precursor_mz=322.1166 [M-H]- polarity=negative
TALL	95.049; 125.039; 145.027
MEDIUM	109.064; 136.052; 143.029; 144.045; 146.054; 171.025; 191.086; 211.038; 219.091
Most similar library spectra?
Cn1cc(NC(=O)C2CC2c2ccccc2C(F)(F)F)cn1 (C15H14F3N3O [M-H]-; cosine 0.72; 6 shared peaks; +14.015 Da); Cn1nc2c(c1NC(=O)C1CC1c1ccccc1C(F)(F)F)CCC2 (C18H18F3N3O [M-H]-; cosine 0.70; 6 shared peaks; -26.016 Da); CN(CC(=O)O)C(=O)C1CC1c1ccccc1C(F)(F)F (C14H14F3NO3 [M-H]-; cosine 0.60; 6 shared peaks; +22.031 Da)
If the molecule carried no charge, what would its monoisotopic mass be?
323.1245
Candidate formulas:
C8H20F3N5O3S (-0.1 ppm), C16H16F3N3O (-2.1 ppm), C8H17F4N5O4 (+6.8 ppm), C13H18ClN7O (-7.0 ppm), C10H18F5N3O3 (-9.1 ppm); 41 CHNOPSFCl formulas within 10 ppm
Formula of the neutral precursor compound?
C16H16F3N3O
Fragment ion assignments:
171.025 C11H4FO-; 145.027 C7H4F3-; 143.029 C10H4F-; 136.052 C6H6N3O-; 125.039 C10H5-
Annotated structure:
Cc1n[nH]c(C)c1NC(=O)C1CC1c1ccccc1C(F)(F)F
Instrument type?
Bruker timsTOF Pro 2
Which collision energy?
60 eV
CCS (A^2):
169.7
